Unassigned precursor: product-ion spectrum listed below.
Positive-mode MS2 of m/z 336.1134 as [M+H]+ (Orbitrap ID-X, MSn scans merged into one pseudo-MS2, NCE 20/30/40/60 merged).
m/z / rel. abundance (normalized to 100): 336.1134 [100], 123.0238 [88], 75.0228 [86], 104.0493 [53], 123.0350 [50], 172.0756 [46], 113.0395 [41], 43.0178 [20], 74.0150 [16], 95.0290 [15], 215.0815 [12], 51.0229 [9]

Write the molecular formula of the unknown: C19H14FN3O2
2D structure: c1(Cc2noc(-c3cccc(F)c3)n2)nc(-c2ccccc2)oc1C
